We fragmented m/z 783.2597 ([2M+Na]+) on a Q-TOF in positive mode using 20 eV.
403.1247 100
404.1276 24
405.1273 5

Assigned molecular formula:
C19H19F3N2O3
Report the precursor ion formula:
C38H38F6N4NaO6+
